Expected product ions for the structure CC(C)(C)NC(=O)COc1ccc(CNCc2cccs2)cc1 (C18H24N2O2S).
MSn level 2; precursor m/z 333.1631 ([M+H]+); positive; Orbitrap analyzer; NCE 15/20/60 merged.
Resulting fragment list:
57.070 ... 34 C4H9+
58.029 ... 386 C2H4NO+
69.070 ... 104
71.085 ... 34
72.080 ... 59 C4H10N+
97.064 ... 29 C6H9O+
114.091 ... 178 C6H12NO+
220.133 ... 999 C13H18NO2+
